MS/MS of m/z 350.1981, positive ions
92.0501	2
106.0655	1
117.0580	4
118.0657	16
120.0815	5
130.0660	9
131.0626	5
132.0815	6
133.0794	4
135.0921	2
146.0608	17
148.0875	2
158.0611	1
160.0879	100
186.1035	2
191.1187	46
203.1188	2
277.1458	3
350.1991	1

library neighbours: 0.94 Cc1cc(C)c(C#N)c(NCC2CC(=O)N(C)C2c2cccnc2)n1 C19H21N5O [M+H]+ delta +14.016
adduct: [M+H]+
neutral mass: 349.1903
formula: C20H23N5O
groups: lactam; nitrile; pyridine
smiles: CCN1C(=O)CC(CNc2nc(C)cc(C)c2C#N)C1c1cccnc1
name: 2-({[(2R,3S)-1-ethyl-5-oxo-2-(pyridin-3-yl)pyrrolidin-3-yl]methyl}amino)-4,6-dimethylpyridine-3-carbonitrile
instrument: Bruker timsTOF Pro 2
collision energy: 40 eV
ccs: 187.3
